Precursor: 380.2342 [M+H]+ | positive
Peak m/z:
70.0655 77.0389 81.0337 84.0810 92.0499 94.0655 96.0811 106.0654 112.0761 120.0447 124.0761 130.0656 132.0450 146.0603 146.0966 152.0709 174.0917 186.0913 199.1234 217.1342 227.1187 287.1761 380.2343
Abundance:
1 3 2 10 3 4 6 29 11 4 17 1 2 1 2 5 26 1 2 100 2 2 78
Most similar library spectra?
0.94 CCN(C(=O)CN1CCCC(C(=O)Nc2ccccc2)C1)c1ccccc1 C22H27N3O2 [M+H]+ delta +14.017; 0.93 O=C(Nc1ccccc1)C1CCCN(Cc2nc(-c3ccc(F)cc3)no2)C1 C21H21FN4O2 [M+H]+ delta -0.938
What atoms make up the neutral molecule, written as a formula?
C23H29N3O2
What's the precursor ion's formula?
C23H30N3O2+
Interpreted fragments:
217.1342 C13H17N2O+; 174.0917 C11H12NO+; 152.0709 C8H10NO2+; 124.0761 C7H10NO+; 112.0761 C6H10NO+; 106.0654 C7H8N+; 96.0811 C6H10N+; 84.0810 C5H10N+
What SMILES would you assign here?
CC(C)N(C(=O)CN1CCCC(C(=O)Nc2ccccc2)C1)c1ccccc1
Which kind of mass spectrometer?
Bruker timsTOF Pro 2
Which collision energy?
20/40/60 eV combined
Collision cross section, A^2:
203.8
